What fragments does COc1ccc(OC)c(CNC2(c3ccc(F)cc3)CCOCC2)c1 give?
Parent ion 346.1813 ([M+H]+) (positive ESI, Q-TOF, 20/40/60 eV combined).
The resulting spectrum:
```text
mz 77.0400 intens 3
mz 91.0555 intens 8
mz 101.0396 intens 3
mz 103.0553 intens 4
mz 109.0459 intens 35
mz 123.0667 intens 14
mz 134.0533 intens 2
mz 135.0615 intens 11
mz 146.0536 intens 4
mz 149.0771 intens 27
mz 151.0766 intens 100
mz 161.0770 intens 7
mz 168.1028 intens 4
mz 179.0877 intens 45
```
